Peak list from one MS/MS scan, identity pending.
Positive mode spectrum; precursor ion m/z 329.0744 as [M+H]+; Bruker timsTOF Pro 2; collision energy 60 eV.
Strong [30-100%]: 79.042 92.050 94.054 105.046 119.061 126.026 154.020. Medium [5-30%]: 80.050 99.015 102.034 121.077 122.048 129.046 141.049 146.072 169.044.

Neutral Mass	328.0664
Formula	C12H16N4O3S2
Rdbe	7
Groups	aniline nitrogen, sulfonamide, benzene ring, imidazole
Smiles	Cc1ncc(S(=O)(=O)Nc2cccc(N=S(C)(C)=O)c2)[nH]1
